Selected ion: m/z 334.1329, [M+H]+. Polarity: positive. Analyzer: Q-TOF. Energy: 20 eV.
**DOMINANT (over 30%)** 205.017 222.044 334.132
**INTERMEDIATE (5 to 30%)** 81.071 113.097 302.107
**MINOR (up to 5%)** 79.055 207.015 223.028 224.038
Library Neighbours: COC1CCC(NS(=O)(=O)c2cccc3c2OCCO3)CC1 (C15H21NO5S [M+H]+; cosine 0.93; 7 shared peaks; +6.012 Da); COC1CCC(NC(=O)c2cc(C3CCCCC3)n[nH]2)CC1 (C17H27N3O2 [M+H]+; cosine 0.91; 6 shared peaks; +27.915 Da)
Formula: C17H20ClN3O2
Fragments: 302.107 C16H17ClN3O+, 222.044 C10H9ClN3O+, 205.017 C10H6ClN2O+, 113.097 C7H13O+, 81.071 C6H9+
Neutral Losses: CH4O (methanol) to 302.107
Smiles: COC1CCC(NC(=O)c2ccn(-c3ccc(Cl)cc3)n2)CC1
